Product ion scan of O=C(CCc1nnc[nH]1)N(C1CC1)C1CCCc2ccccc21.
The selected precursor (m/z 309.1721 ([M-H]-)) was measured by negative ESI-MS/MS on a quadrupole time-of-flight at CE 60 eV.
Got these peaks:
```text
94.0417 100 "C4H4N3-"
122.0354 22 "C5H4N3O-"
81.0337 13 "C5H5O-"
95.0255 10
96.0565 3 "C4H6N3-"
```
Ion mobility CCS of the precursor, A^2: 175.3
